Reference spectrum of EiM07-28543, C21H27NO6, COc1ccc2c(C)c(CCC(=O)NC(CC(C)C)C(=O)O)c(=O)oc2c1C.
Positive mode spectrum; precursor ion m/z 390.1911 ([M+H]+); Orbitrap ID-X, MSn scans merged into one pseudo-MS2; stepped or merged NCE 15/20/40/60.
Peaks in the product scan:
105.070(5), 115.054(7), 131.049(13), 145.065(6), 146.073(5), 158.073(7), 174.068(12), 189.091(13), 217.086(100), 231.102(10), 259.096(97), 390.191(5)
